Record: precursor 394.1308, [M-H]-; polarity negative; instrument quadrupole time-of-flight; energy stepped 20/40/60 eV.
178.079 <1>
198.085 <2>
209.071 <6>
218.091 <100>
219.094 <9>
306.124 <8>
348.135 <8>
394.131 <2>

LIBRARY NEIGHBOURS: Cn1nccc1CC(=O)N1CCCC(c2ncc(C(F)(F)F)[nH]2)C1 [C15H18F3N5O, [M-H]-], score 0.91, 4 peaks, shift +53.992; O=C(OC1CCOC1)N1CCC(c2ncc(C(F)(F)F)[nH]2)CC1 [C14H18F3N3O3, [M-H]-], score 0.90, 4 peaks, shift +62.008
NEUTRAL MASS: 395.1369
FORMULA: C18H17F4N5O
FRAGMENTS: 218.091 C9H11F3N3-, 209.071 C13H9N2O-
SMILES: N#Cc1ccc(CNC(=O)N2CCCC(c3ncc(C(F)(F)F)[nH]3)C2)cc1F
